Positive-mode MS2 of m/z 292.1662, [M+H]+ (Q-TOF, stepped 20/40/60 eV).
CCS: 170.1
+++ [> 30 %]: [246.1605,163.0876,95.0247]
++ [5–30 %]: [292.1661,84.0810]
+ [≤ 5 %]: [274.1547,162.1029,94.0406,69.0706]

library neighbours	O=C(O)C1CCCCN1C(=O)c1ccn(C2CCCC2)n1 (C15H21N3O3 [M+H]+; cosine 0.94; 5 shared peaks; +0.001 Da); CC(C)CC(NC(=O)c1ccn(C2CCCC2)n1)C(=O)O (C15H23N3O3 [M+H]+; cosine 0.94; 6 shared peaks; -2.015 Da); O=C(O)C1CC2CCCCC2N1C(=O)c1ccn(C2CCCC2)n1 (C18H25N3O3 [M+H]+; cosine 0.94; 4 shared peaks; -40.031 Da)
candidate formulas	C15H21N3O3 (+2.2 ppm), C9H22N7O2P (+5.7 ppm), C10H21F4N3O2 (+6.6 ppm), C15H21F4N (-7.2 ppm), C8H18FN9O2 (+7.5 ppm); 14 CHNOPSFCl formulas within 10 ppm
formula	C15H21N3O3
neutral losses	CH2O2 (formic acid (or H2O + CO)) to 246.1605
name	1-(1-cyclopentyl-1H-pyrazole-3-amido)cyclopentane-1-carboxylic acid
smiles	C1CCC(NC(=O)c2ccn(C3CCCC3)n2)(C(=O)O)C1
